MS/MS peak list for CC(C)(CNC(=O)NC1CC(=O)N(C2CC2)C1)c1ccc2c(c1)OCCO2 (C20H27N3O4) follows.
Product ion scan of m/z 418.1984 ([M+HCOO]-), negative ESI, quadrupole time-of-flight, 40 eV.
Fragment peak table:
Mass: 89.0222 122.0599 147.0558 249.1258 355.1851 372.1903
I(rel): 6 14 3 100 5 5
annotation: - [C7H8NO-] [C8H7N2O-] [C13H17N2O3-] - [C20H26N3O4-]
